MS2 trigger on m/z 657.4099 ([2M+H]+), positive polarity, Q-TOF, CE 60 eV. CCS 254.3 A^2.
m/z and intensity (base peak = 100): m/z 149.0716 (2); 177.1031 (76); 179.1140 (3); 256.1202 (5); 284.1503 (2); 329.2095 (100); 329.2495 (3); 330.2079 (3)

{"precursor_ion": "C34H49N12O2+", "formula": "C17H24N6O", "rdbe": "9", "groups": "amide, pyridine", "smiles": "CCc1nnc2n1CCN(C(=O)c1ccc(N(CC)CC)nc1)C2"}
